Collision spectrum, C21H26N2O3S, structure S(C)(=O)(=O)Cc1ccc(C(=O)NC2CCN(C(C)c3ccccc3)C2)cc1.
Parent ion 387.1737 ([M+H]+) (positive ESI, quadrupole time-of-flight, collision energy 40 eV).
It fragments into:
strong (>30%): 105.0703 [C8H9+] 197.0278 [C9H9O3S+] 204.1267 [C12H16N2O+]
medium (5-30%): 79.0546 [C6H7+] 103.0547 [C8H7+] 118.0421 [C8H6O+] 283.1124
weak (<5%): 70.0655 [C4H8N+] 77.0392 [C6H5+] 90.0468 [C7H6+]
